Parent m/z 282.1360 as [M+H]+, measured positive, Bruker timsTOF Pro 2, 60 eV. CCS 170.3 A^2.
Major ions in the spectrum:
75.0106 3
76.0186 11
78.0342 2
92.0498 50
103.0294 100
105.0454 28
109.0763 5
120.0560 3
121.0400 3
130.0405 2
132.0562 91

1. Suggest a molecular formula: C15H15N5O
2. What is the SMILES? N#Cc1ccc(NCCC(=O)NCc2ccccn2)nc1
3. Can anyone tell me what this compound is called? 3-[(5-cyanopyridin-2-yl)amino]-N-[(pyridin-2-yl)methyl]propanamide
